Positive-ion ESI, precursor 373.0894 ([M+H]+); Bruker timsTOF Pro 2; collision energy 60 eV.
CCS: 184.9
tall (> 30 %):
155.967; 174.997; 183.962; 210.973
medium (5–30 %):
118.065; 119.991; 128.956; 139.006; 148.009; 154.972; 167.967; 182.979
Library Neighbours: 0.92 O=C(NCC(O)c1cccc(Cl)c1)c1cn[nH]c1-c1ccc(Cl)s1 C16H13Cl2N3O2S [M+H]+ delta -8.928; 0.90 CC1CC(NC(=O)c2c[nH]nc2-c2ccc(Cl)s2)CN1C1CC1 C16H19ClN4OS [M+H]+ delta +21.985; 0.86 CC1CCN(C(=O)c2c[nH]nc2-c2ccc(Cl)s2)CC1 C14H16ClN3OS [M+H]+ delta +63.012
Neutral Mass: 372.0812
Formula: C18H17ClN4OS
Fragments: 210.973 C8H4ClN2OS+; 182.979 C7H4ClN2S+; 174.997 C8H3N2OS+; 167.967 C7H3ClNS+; 118.065 C8H8N+
Groups: amide, aniline nitrogen, benzene ring, pyrrolidine, thiophene, pyrazole, aryl chloride
Smiles: O=C(c1c[nH]nc1-c1ccc(Cl)s1)N1CCC(Nc2ccccc2)C1
Name: 1-[3-(5-chlorothiophen-2-yl)-1H-pyrazole-4-carbonyl]-N-phenylpyrrolidin-3-amine
